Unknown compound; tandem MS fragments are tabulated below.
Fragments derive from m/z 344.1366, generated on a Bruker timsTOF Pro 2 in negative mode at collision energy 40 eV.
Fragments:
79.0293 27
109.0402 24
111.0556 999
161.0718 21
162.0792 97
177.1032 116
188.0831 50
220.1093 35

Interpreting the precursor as [M-H]- gives M = 344.1366 + 1.0073, i.e. 345.1439 Da.
The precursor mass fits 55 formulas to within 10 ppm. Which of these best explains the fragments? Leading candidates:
C16H19N5O4 +0.5 ppm, 100%
C13H20FN5O5 -2.8 ppm, 100%
C11H20ClN9O2 +3.0 ppm, 100%
C10H20N9O3P +3.5 ppm, 100%
C14H24N3O5P -4.3 ppm, 100%
Candidate C16H19N5O4 preferred (+0.5 ppm, RDBE 10); candidates such as C13H20FN5O5 achieve the same coverage only with more heteroatom kinds.
The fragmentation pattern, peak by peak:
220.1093 C11H14N3O2-, loss of C5H4N2O2
188.0831 C10H10N3O-, loss of C6H8N2O3
177.1032 C10H13N2O-, loss of C6H5N3O3
111.0556 C5H7N2O-, loss of C11H11N3O3
Annotated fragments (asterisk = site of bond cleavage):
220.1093 *C(=O)NC1(c2noc(C(C)C)n2)CCCC1
188.0831 *c1cnc(C(=O)NC2(*)CCCC2)cn1
177.1032 *C1(c2noc(C(C)C)n2)CCCC1
111.0556 *c1noc(C(C)C)n1
Hit: 5-({1-[5-(propan-2-yl)-1,2,4-oxadiazol-3-yl]cyclopentyl}carbamoyl)pyrazine-2-carboxylic acid, C16H19N5O4, CC(C)c1nc(C2(NC(=O)c3cnc(C(=O)O)cn3)CCCC2)no1
